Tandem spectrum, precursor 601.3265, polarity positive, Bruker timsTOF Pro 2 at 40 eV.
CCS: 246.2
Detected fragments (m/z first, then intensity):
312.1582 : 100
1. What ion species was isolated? [2M+Na]+
2. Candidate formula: C17H23NO3
3. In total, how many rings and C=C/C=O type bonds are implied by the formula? 7
